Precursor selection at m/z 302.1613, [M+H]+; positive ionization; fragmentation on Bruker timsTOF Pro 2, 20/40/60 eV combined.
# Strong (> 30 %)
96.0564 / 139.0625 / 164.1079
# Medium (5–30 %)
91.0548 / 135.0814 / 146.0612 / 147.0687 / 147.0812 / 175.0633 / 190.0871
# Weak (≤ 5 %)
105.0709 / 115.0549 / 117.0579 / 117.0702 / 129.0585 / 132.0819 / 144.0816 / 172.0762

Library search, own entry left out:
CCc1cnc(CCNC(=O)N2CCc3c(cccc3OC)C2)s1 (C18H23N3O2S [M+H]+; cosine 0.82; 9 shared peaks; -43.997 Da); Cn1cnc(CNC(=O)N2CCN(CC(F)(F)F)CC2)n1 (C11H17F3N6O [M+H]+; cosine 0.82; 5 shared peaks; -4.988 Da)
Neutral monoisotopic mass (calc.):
301.1539
Which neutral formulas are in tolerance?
C15H19N5O2 (+0.5 ppm), C10H22F3N5S (-2.6 ppm), C12H20FN5O3 (-3.3 ppm), C10H19F4N5O (+4.8 ppm), C9H21F2N5O4 (-7.1 ppm); 23 CHNOPSFCl formulas within 10 ppm
Formula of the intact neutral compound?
C15H19N5O2
Assign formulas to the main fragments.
190.0871 C11H12NO2+, 175.0633 C8H7N4O+, 164.1079 C10H14NO+, 146.0612 C9H8NO+, 139.0625 C5H7N4O+, 135.0814 C9H11O+, 96.0564 C4H6N3+, 91.0548 C7H7+
Telltale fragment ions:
91.0548 = benzyl/tropylium
Molecular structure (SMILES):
C(=O)(NCc1ncnn1C)N1CCc2c(cccc2OC)C1
